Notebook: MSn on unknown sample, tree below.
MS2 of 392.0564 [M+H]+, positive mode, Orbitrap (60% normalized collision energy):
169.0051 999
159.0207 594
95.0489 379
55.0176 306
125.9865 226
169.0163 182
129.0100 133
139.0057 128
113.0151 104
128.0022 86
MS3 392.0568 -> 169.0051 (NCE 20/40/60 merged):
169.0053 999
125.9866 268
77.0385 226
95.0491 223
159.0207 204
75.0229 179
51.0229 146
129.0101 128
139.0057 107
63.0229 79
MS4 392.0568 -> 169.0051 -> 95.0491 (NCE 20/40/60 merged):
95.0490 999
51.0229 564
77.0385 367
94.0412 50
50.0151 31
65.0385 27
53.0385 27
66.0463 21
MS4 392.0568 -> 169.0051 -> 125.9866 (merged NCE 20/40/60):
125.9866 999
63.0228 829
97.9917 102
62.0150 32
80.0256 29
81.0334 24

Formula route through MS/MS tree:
C18H16Cl2N3O3+ -(C10H10ClN3O)-> C8H6ClO2+ -(C2H3O)-> C6H3ClO+
Formula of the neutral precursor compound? C18H15Cl2N3O3
Output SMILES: COc1cc(C(=O)NCCc2nc(-c3cccc(Cl)c3)no2)ccc1Cl
Name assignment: 4-chloro-N-{2-[3-(3-chlorophenyl)-1,2,4-oxadiazol-5-yl]ethyl}-3-methoxybenzamide
